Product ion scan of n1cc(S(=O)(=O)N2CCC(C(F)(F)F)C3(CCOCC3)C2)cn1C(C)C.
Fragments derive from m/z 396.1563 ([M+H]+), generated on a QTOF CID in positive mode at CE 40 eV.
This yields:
> 130.9913 100 C3H3N2O2S+
> 173.0384 94
> 206.1154 39 C10H15F3N+
> 178.0844 30 C8H11F3N+
> 194.1154 17 C9H15F3N+
> 151.0611 12
> 166.1031 12
> 177.0755 9
CCS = 191.1
